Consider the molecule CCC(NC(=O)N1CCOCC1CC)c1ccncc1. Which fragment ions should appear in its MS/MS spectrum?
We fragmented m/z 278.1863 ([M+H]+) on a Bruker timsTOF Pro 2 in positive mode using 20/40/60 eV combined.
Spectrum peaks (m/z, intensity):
strong (>30%): 79.0416 [C5H5N+] 134.0479 [C7H6N2O+] 163.0873 [C9H11N2O+] 278.1869 [C15H24N3O2+]
medium (5-30%): 106.0528 [C6H6N2+] 116.1074 [C6H14NO+]
weak (<5%): 70.0289 [C3H4NO+] 106.0653 [C7H8N+] 135.0921 [C8H11N2+]
Collision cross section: 171.5
